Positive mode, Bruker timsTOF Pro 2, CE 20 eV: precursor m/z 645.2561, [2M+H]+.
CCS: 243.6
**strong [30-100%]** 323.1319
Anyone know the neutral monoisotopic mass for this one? 322.1241. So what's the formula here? C15H16F2N4O2. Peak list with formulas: 323.1319 C15H17F2N4O2+.
